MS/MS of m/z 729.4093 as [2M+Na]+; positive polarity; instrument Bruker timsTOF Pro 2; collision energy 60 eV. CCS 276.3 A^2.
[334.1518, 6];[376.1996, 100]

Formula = C21H27N3O2
Fragments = 376.1996 C21H27N3NaO2+, 334.1518 C18H21N3NaO2+
Smiles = Cc1ccc(C(=O)N2CC3CCCC3(c3nc(C(C)C)no3)C2)cc1C
Name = 5-[(3aS,6aS)-2-(3,4-dimethylbenzoyl)-octahydrocyclopenta[c]pyrrol-3a-yl]-3-(propan-2-yl)-1,2,4-oxadiazole
